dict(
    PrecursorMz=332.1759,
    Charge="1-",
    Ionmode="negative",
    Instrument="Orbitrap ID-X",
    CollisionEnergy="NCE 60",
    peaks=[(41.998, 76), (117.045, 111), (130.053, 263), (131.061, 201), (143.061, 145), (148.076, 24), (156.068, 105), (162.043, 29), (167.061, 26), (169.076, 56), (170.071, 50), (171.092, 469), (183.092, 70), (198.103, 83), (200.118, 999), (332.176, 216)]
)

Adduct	[M-H]-
Neutral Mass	333.1841
Precursor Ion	C21H22N3O-
Fragments	200.118 C12H14N3-; 198.103 C12H12N3-; 171.092 C11H11N2-; 156.068 C10H8N2-; 143.061 C9H7N2-; 131.061 C8H7N2-; 130.053 C8H6N2-; 117.045 C7H5N2-
Diagnostic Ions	41.998 = cyanate
Formula	C21H23N3O
Rdbe	12
Groups	amide, benzene ring, piperidine, imidazole
Smiles	Cc1ccc(C(=O)N2CCCC(c3nc4ccccc4[nH]3)C2)cc1C
Name	2-[1-(3,4-dimethylbenzoyl)piperidin-3-yl]-1H-1,3-benzodiazole
